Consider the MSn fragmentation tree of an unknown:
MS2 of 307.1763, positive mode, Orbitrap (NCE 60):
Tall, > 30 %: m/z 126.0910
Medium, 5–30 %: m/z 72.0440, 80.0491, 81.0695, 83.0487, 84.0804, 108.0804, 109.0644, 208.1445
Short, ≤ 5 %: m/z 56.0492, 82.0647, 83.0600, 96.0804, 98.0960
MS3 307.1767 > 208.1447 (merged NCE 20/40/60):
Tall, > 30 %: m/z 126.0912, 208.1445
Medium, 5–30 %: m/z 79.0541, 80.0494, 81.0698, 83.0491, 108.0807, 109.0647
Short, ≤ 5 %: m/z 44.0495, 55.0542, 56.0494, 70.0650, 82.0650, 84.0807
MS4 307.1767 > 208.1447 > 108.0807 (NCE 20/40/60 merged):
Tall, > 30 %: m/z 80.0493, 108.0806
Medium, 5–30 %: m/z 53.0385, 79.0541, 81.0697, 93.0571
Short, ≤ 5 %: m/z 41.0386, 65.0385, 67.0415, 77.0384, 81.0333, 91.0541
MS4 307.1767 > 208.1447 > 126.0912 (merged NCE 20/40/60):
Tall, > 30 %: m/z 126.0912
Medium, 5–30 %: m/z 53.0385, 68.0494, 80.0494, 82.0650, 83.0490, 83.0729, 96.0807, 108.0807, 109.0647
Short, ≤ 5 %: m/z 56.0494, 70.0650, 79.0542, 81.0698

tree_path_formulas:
C15H23N4O3+ -(C4H5NO2)-> C11H18N3O+ -(C4H8N2O)-> C7H10N+
C15H23N4O3+ -(C4H5NO2)-> C11H18N3O+ -(C4H6N2)-> C7H12NO+
{"adduct": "[M+H]+", "formula": "C15H22N4O3", "smiles": "CC(=O)NCC(=O)N1CCCC(Cc2nc(C3CC3)no2)C1"}
